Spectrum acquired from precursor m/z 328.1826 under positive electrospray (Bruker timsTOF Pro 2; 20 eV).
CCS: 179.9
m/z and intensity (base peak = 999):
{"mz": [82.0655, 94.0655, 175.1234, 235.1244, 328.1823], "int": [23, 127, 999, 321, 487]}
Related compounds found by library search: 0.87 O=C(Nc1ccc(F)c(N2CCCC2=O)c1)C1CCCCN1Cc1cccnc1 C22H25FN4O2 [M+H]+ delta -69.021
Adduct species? [M+H]+
Candidate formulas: C19H22FN3O (+1.9 ppm), C14H22F5N3 (+5.9 ppm), C14H31ClNO3P (+7.1 ppm); 29 CHNOPSFCl formulas within 10 ppm
Neutral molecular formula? C19H22FN3O
Identified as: N-(2-fluoro-4-methylphenyl)-1-[(pyridin-3-yl)methyl]piperidine-2-carboxamide
Output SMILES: Cc1ccc(NC(=O)C2CCCCN2Cc2cccnc2)c(F)c1
